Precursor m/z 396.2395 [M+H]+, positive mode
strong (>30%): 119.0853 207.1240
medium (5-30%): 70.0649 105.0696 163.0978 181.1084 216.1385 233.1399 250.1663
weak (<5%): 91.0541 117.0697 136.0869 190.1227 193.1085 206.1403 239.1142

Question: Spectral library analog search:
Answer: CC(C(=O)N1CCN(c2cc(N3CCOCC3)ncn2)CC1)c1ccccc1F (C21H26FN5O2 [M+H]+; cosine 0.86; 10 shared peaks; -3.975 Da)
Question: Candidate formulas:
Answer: C13H31FN9O2P (0.0 ppm), C22H29N5O2 (+0.2 ppm), C17H30ClN9 (+2.4 ppm); 19 CHNOPSFCl formulas within 5 ppm
Question: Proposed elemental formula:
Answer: C22H29N5O2
Question: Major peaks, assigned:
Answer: 250.1663 C12H20N5O+, 207.1240 C10H15N4O+, 119.0853 C9H11+
Question: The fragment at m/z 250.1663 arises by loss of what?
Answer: C10H10O
Question: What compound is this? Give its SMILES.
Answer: n1cnc(N2CCOCC2)cc1N1CCN(C(=O)Cc2cccc(CC)c2)CC1
Question: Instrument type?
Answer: Orbitrap ID-X
Question: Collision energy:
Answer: NCE 60%
